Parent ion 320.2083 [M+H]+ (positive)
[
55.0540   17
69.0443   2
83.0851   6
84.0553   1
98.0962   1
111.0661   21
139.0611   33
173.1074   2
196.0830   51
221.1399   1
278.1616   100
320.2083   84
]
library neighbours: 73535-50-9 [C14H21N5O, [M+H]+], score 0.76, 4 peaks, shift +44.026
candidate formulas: C16H25N5O2 (+0.6 ppm), C13H26FN5O3 (-3.0 ppm), C15H29NO6 (+4.8 ppm); 7 CHNOPSFCl formulas within 5 ppm
formula: C16H25N5O2
precursor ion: C16H26N5O2+
fragments: 278.1616 C13H20N5O2+, 196.0830 C7H10N5O2+, 83.0851 C6H11+, 55.0540 C4H7+
smiles: n1(C(C)C)c(NC2CCCCC2)nc2c1c(=O)n(C)c(=O)n2C
instrument: Orbitrap ID-X
collision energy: stepped or merged NCE 20/30/45/60
